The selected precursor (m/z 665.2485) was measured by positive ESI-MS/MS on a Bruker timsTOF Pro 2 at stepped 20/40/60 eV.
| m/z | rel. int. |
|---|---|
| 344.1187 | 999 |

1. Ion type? [2M+Na]+
2. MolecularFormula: C16H17F2N3O2
